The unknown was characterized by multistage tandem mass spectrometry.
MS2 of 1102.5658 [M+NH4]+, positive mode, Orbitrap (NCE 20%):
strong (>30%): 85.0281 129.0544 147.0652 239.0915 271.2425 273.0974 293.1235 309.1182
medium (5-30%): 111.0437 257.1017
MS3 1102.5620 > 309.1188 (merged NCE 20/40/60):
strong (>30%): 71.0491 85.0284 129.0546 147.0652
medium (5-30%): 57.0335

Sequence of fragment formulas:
C50H88NO25+ -(C38H67NO16)-> C12H21O9+
1. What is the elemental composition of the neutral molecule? C50H84O25
2. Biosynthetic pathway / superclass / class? Terpenoids > Sesquiterpenoids > Farnesane sesquiterpenoids
3. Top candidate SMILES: C=CC(C)(CCC=C(C)CCC=C(C)CCC=C(C)COC1OC(C)C(O)C(OC2OC(COC3OC(C)C(O)C(O)C3O)C(O)C(O)C2O)C1O)OC1OC(CO)C(O)C(O)C1OC1OC(CO)C(O)C(O)C1O
4. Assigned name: Capsianoside ii
